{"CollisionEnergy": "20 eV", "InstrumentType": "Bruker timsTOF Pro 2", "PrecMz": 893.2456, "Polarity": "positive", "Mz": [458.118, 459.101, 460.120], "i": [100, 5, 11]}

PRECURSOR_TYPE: [2M+Na]+
Top-ranked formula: C20H25N3O4S2
